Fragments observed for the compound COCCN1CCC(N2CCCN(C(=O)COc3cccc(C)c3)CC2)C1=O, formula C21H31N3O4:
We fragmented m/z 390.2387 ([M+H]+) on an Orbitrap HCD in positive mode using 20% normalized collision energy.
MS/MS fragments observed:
88.075 32 = C4H10NO+; 206.117 52 = C12H16NO2+; 242.186 37 = C12H24N3O2+; 275.175 277 = C16H23N2O2+; 390.238 999 = C21H32N3O4+
